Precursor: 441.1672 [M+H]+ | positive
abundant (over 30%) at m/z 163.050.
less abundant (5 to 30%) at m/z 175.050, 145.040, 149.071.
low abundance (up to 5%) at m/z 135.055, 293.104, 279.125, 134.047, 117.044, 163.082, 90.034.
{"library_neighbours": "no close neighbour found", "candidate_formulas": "C24H20N6O3 (+0.5 ppm), C14H29N6O6PS (-1.7 ppm), C21H27ClF2N4S (-3.1 ppm), C15H25F5N2O7 (+3.9 ppm); 114 CHNOPSFCl formulas within 5 ppm", "formula": "C24H20N6O3", "precursor_ion": "C24H21N6O3+", "smiles": "COc1ccn2c(C(=O)Nc3ccc(NC(=O)c4cc5ccccn5n4)cc3C)cnc2c1", "instrument": "Orbitrap ID-X", "collision_energy": "NCE 45"}
